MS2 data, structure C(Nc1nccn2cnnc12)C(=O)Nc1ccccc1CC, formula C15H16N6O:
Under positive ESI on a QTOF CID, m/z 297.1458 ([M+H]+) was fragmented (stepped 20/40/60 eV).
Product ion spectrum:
- HIGH: 176.0573 [C7H6N5O+]	148.0627 [C6H6N5+]
- MID: 121.0515 [C5H5N4+]	94.0403
- LOW: 297.1473 [C15H17N6O+]
Collision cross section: 172.4
